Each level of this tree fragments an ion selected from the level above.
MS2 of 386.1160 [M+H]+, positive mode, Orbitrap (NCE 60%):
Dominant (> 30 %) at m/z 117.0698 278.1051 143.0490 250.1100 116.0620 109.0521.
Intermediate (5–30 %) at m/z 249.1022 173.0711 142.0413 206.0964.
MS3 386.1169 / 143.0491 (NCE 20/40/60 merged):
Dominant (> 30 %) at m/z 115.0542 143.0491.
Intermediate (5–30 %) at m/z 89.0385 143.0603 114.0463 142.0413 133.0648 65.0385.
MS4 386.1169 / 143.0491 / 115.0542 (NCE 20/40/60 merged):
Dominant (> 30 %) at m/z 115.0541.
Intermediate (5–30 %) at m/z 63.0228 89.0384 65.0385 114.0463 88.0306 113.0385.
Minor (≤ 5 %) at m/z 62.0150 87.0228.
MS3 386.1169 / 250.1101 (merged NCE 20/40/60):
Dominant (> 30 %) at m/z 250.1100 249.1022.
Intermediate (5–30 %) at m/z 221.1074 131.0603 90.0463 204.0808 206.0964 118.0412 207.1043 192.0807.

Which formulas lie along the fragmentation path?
C19H20N3O4S+, minus C9H13N3O3S gives C10H7O+, minus CO gives C9H7+
1. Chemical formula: C19H19N3O4S
2. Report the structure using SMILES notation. CN(C)S(=O)(=O)c1ccc(C(=O)NCc2ccnc(-c3ccco3)c2)cc1
